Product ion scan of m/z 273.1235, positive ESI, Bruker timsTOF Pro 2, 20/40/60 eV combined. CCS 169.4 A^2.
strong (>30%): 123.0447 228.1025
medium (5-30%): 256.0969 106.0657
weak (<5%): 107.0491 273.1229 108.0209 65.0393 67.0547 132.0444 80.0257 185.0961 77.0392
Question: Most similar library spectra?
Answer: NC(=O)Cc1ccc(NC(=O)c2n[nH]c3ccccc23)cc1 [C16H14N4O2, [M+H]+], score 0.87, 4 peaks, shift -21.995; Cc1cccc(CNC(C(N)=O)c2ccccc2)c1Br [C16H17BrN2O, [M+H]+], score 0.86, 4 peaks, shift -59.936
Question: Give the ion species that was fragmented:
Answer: [M+H]+
Question: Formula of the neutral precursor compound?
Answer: C15H16N2O3
Question: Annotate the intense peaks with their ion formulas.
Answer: 256.0969 C15H14NO3+; 228.1025 C14H14NO2+; 123.0447 C7H7O2+
Question: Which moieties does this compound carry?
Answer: amide; benzene ring; furan
Question: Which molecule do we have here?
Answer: N-[4-(carbamoylmethyl)phenyl]-5-ethylfuran-2-carboxamide
Question: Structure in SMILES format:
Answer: CCc1ccc(C(=O)Nc2ccc(CC(N)=O)cc2)o1
